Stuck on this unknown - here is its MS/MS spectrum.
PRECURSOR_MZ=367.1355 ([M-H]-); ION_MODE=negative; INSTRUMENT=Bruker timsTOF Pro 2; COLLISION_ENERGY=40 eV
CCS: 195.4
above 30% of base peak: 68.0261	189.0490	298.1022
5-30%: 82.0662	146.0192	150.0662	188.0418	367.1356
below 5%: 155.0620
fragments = 298.1022 C16H16N3OS-; 189.0490 C10H9N2S-; 188.0418 C10H8N2S-; 150.0662 C7H8N3O-; 82.0662 C5H8N-; 68.0261 C2H2N3-
formula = C18H20N6OS
rdbe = 12
groups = urea; benzene ring; piperidine; thiazole
smiles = Cc1ccccc1-c1cnc(NC(=O)N2CCCC(n3ccnn3)C2)s1
